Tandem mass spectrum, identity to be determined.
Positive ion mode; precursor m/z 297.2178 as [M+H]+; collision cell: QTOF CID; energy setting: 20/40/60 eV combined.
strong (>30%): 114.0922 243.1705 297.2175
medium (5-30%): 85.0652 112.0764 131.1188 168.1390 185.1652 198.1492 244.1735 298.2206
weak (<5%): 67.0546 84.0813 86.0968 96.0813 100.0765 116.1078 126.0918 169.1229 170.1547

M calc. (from [M+H]+): 297.2178 - 1.0073 = 296.2105 Da
Mass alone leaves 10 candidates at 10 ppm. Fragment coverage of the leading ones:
C9H28N8OS -0.5 ppm, 73%
C16H28N2O3 +1.8 ppm, 85%
C10H29N6O2P +5.3 ppm, 72%
C14H25FN6 -6.6 ppm, 29%
C9H25FN8O2 +7.0 ppm, 78%
C16H28N2O3 was retained as the molecular formula: +1.8 ppm, RDBE 4, best fragment agreement.
Assign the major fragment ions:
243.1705 C12H23N2O3+, loss of C4H6
198.1492 C11H20NO2+, loss of C5H9NO
185.1652 C10H21N2O+, loss of C6H8O2
168.1390 C10H18NO+, loss of C6H11NO2
114.0922 C6H12NO+, loss of C10H17NO2
112.0764 C6H10NO+, loss of C10H19NO2
85.0652 C5H9O+, loss of C11H20N2O2
Structure: CN1CCOC(CN(CC2CC2)C(=O)C2CCCCO2)C1 (C16H28N2O3).
